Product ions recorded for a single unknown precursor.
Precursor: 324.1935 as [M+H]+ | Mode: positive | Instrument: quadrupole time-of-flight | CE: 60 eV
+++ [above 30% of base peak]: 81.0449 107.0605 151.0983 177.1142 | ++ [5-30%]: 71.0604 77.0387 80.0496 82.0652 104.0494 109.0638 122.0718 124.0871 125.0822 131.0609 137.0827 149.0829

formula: C17H21N7
smiles: CNc1cc(N2CCN(Cc3nc4ccccc4[nH]3)CC2)ncn1
